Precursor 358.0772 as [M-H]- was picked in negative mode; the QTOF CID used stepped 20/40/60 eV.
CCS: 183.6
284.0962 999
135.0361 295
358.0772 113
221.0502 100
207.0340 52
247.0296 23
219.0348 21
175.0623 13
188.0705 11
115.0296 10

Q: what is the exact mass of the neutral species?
359.0852
Which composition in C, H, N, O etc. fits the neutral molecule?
C16H14FN5O2S
Candidate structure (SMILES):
Cc1nc2nc(SCC(=O)Nc3ccc(F)cc3)[nH]c(=O)c2nc1C
